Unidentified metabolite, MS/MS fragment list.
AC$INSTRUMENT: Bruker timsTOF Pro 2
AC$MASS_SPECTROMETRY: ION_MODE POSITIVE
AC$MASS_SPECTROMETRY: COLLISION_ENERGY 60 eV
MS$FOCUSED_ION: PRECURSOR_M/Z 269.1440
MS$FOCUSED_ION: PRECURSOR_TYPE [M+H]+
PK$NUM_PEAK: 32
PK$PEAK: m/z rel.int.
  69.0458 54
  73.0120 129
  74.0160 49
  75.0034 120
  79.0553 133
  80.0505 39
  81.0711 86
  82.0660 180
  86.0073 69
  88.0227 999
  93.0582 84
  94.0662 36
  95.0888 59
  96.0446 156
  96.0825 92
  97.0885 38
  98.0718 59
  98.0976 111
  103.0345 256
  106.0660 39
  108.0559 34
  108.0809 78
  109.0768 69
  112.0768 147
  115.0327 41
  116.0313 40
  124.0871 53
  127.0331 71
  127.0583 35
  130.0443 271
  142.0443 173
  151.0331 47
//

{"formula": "C12H20N4OS", "rdbe": "5", "smiles": "CCc1nsc(NC2C(=O)NCC2(CC)CC)n1"}
